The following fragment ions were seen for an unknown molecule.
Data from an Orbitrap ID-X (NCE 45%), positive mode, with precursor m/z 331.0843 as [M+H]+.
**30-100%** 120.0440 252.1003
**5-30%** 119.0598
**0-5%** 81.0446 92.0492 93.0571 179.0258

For [M+H]+ the neutral molecule weighs 331.0843 - 1.0073 = 330.0770.
Of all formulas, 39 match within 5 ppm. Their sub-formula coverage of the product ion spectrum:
C17H15ClN2O3 -0.3 ppm, 100%
C12H12F2N4O5 -1.7 ppm, 100%
C12H16Cl2N6O +2.3 ppm, 100%
C15H14N4O3S -5.0 ppm, 100%
Coverage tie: C15H14N4O3S and C17H15ClN2O3. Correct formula C15H14N4O3S, mass error -5.0 ppm, RDBE 11.
How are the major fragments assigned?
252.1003 C14H12N4O+, loss of CH3O2S
119.0598 C7H7N2+, loss of C8H8N2O3S
93.0571 C6H7N+, loss of C9H8N3O3S
92.0492 C6H6N+, loss of C9H9N3O3S
Cleaved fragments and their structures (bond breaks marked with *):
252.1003 *Nc1ccc(-c2nc(Cc3cccnc3)no2)cc1
93.0571 *Cc1cccnc1
92.0492 *Cc1cccnc1
The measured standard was N-(4-{3-[(pyridin-3-yl)methyl]-1,2,4-oxadiazol-5-yl}phenyl)methanesulfonamide (C15H14N4O3S), SMILES c1ccc(Cc2noc(-c3ccc(NS(C)(=O)=O)cc3)n2)cn1.
